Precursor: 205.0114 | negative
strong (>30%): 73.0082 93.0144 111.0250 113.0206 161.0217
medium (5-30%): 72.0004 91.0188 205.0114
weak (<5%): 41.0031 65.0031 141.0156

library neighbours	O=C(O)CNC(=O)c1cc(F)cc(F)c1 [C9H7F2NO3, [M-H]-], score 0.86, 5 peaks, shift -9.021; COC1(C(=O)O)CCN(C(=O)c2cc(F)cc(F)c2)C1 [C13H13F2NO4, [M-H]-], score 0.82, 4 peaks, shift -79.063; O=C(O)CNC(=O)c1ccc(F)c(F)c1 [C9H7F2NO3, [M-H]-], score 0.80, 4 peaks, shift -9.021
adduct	[M-H]-
candidate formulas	C5H10Cl2F2N2 (-1.1 ppm), C8H5F3O3 (-2.0 ppm), C11H4F2O2 (+3.6 ppm); 6 CHNOPSFCl formulas within 5 ppm
formula	C8H5F3O3
precursor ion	C8H4F3O3-
fragments	161.0217 C7H4F3O-, 113.0206 C6H3F2-, 111.0250 C6H4FO-, 93.0144 C6H2F-, 91.0188 C6H3O-, 73.0082 C6H-, 72.0004 C6-
groups	carboxylic acid; benzene ring; aryl fluoride
name	3-(difluoromethoxy)-5-fluorobenzoic acid
smiles	O=C(O)c1cc(F)cc(OC(F)F)c1
instrument	Orbitrap ID-X, MSn scans merged into one pseudo-MS2
collision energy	NCE 20/30/40/60 merged
